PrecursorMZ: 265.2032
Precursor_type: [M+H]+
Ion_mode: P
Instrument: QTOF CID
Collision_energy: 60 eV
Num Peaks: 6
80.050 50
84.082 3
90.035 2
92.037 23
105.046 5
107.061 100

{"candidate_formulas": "C14H24N4O (+3.5 ppm), C7H21FN10 (+9.3 ppm), C11H28N4OS (-9.3 ppm); 7 CHNOPSFCl formulas within 10 ppm", "formula": "C14H24N4O", "name": "1-{4-[(6-aminopyridin-3-yl)methyl]-2-methylpiperazin-1-yl}propan-2-ol", "smiles": "C1CN(CC(C)O)C(C)CN1Cc1ccc(N)nc1"}
